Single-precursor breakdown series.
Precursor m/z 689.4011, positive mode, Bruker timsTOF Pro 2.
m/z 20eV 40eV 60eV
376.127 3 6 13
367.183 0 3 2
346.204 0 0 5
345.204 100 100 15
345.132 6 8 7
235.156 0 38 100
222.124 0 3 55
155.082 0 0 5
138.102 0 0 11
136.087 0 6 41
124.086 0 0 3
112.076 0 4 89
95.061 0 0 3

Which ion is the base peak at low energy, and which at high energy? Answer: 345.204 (C17H25N6O2+) and 235.156 (C12H19N4O+), respectively.
Adduct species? [2M+H]+. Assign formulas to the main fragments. 345.204 C17H25N6O2+, 235.156 C12H19N4O+, 222.124 C11H16N3O2+, 138.102 C7H12N3+, 136.087 C7H10N3+, 112.076 C6H10NO+. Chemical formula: C17H24N6O2. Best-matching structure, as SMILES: c1(C2CC2)noc(C2C(C)OCCN2Cc2nnc(C3CC3)n2C)n1.
